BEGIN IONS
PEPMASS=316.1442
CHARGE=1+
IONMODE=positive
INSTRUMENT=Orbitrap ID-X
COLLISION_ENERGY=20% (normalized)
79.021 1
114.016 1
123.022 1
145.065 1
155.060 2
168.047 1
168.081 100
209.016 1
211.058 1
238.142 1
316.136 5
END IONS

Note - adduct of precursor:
[M+H]+
Proposed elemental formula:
C20H17N3O
Formula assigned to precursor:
C20H18N3O+
Which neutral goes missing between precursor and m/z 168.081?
C8H8N2O
Inferred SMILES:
CC(=Nn1c(C)cc(C)c(C#N)c1=O)c1ccc2ccccc2c1
